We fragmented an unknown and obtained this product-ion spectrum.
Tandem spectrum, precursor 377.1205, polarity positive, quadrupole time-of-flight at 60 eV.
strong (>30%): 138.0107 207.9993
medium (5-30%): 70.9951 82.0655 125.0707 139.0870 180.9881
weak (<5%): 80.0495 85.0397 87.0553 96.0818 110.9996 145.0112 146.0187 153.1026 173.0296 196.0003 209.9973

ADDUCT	[M+H]+
FORMULA	C18H21ClN4OS
SMILES	O=C1NCCN1C1CCN(Cc2csc(-c3ccc(Cl)cc3)n2)CC1
